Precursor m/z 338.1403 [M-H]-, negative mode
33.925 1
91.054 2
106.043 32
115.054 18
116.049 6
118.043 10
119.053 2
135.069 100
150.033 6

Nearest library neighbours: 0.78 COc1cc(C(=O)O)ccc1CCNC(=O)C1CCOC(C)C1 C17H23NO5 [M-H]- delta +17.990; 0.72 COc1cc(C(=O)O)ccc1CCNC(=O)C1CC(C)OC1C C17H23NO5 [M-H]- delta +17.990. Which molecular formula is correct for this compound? C20H21NO4. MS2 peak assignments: 135.069 C8H9NO-, 118.043 C8H6O-, 106.043 C7H6O-. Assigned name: 4-{2-[(2,3-dihydro-1H-inden-1-yl)formamido]ethyl}-3-methoxybenzoic acid. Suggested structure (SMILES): COc1cc(C(=O)O)ccc1CCNC(=O)C1CCc2ccccc21. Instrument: Bruker timsTOF Pro 2. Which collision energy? 60 eV. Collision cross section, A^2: 182.8.
